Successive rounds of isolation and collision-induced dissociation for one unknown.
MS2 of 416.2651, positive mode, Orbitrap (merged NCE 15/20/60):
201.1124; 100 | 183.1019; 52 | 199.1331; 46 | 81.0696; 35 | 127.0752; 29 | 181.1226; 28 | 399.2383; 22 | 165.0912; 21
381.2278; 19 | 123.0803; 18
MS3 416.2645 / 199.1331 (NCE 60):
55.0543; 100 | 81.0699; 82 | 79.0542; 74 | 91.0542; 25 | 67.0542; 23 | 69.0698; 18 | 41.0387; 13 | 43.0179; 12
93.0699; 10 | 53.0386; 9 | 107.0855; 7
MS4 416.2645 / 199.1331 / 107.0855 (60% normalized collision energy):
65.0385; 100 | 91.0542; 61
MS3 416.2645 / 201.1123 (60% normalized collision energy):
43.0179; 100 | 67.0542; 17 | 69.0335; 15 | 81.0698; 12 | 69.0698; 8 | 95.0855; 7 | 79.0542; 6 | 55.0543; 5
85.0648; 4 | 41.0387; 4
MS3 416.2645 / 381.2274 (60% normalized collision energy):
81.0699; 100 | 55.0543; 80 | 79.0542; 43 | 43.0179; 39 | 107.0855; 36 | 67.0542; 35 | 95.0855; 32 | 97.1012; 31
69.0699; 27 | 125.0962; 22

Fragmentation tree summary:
C21H38NO7+, minus C10H19NO4 gives C11H19O3+, minus C3H8O3 gives C8H11+
C21H38NO7+, minus C11H21NO3 gives C10H17O4+
C21H38NO7+, minus H5NO gives C21H33O6+
Adduct	[M+NH4]+
Formula	C21H34O7
Class	Organic acids and derivatives > Carboxylic acids and derivatives > Dicarboxylic acids and derivatives
Smiles	CCC(CC1CCC(C(C)C(=O)O)O1)OC(=O)C(C)C1CCC(CC(C)=O)O1
